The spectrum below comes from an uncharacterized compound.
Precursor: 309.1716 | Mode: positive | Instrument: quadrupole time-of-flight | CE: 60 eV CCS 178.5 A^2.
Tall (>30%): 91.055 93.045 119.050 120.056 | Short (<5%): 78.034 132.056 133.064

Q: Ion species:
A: [M+H]+
Q: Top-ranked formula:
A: C18H20N4O
Q: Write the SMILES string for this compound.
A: CCCC(NC(=O)c1ccccc1C)c1nnc2ccccn12
